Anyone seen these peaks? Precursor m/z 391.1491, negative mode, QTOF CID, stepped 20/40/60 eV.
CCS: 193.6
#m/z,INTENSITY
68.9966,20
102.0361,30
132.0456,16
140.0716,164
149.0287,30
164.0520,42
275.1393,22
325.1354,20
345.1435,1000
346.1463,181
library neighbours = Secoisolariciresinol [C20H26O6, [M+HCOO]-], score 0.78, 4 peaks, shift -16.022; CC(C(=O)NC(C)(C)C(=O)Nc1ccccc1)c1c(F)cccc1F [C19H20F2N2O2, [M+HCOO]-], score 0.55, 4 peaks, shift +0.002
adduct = [M+HCOO]-
formula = C16H21F3N2O3
smiles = FC(F)(F)C(NC(=O)NC1CCC(O)CC1)c1ccc(OC)cc1
